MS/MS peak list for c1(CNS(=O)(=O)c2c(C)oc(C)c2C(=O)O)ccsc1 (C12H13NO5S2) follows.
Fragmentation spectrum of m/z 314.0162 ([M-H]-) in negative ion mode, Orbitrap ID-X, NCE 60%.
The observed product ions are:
61.970 [5][NOS-]  63.962 [46][O2S-]  64.970 [71][HO2S-]  79.981 [8][H2NO2S-]  82.996 [100][C4H3S-]  95.050 [4][C6H7O-]
112.022 [41][C5H6NS-]  157.973 [7][C5H4NOS2-]  175.984 [7][C5H6NO2S2-]
